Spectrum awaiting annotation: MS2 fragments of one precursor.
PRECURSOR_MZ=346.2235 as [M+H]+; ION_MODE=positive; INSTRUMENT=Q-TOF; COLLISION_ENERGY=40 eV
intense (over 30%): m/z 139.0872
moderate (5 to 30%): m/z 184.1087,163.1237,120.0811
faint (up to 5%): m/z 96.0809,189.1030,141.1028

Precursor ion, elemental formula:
C18H28N5O2+
Write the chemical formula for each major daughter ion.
184.1087 C8H14N3O2+, 163.1237 C10H15N2+, 139.0872 C7H11N2O+, 120.0811 C8H10N+, 96.0809 C6H10N+
From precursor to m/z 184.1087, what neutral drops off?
C10H14N2
Anyone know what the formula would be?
C18H27N5O2
Ring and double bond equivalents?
8
Does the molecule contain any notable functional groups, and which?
amide, tertiary amine, aniline nitrogen, urea, benzene ring, piperidine, piperazine
Structural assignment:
NC(=O)CN1CCC(NC(=O)N2CCN(c3ccccc3)CC2)CC1
